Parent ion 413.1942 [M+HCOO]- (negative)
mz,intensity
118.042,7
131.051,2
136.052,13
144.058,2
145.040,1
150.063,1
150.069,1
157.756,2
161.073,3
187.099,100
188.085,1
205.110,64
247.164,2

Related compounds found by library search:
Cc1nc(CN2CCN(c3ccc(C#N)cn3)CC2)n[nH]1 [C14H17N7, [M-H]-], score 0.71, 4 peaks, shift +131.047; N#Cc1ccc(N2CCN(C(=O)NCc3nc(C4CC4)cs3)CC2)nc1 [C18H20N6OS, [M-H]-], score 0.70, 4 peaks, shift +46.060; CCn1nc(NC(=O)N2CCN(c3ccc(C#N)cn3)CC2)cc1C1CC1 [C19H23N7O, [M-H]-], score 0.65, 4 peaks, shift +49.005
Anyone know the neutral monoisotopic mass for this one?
368.1961
Formulas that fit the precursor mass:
C19H24N6O2 (-0.2 ppm), C16H33O7P (-1.1 ppm), C21H33ClOS (+5.2 ppm); 50 CHNOPSFCl formulas within 10 ppm
Which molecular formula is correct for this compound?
C19H24N6O2
Which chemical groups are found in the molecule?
amide, urea, pyridine, piperazine
Suggested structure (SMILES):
CCc1cnccc1CNC(=O)N1CCN(c2ncccc2C(N)=O)CC1
MS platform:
Bruker timsTOF Pro 2
Collision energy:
40 eV
Collision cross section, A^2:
201.7
